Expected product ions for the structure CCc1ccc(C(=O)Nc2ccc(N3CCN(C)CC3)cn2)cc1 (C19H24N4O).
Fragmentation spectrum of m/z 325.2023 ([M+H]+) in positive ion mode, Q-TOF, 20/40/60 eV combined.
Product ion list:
minor: 161.095	136.099	121.076	97.076	70.065
moderate: 307.192	176.119	148.088	135.092	133.077	105.070	103.055	79.054	77.039
major: 325.203	133.065
Collision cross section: 186.5
